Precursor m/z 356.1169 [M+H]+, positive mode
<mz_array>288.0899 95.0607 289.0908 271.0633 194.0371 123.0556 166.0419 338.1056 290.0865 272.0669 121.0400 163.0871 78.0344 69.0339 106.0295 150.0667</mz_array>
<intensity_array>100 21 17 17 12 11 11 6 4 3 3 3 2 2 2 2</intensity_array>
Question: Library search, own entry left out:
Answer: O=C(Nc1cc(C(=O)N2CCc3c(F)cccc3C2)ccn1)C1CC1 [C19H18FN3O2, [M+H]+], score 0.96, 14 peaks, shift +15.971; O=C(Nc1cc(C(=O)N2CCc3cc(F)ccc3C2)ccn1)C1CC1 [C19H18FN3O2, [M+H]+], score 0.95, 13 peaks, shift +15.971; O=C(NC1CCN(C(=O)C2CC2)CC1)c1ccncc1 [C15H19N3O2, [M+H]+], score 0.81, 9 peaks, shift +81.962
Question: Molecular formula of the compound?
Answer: C19H18ClN3O2
Question: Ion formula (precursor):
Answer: C19H19ClN3O2+
Question: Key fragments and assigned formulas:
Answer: 338.1056 C19H17ClN3O+; 288.0899 C15H15ClN3O+; 271.0633 C15H12ClN2O+; 194.0371 C10H9ClNO+; 166.0419 C9H9ClN+; 123.0556 C6H7N2O+; 95.0607 C5H7N2+
Question: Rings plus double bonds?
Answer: 12
Question: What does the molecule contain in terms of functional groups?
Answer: amide, benzene ring, pyridine, aryl chloride
Question: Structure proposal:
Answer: C1CC1C(=O)Nc1cc(C(=O)N2CCc3c(Cl)cccc3C2)ccn1
Question: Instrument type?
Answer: Bruker timsTOF Pro 2
Question: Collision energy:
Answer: 40 eV
Question: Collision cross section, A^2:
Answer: 192.5
